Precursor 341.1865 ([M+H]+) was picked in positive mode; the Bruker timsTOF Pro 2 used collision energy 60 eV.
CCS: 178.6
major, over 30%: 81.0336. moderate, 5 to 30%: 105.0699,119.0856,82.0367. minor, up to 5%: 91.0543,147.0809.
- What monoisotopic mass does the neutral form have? 340.1787
- Formula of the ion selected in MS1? C20H25N2O3+
- Annotated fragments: 119.0856 C9H11+, 105.0699 C8H9+, 91.0543 C7H7+, 81.0336 C5H5O+
- m/z 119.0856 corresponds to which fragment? C9H11+
- What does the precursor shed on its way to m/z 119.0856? C11H14N2O3
- Signature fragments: 91.0543 = benzyl/tropylium
- Anyone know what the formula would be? C20H24N2O3
- how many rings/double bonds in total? 10
- Moieties: amide, benzene ring, furan
- Canonical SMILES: Cc1ccc(CCC(=O)NCC(=O)N(Cc2ccco2)C2CC2)cc1
- Title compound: N-({cyclopropyl[(furan-2-yl)methyl]carbamoyl}methyl)-3-(4-methylphenyl)propanamide
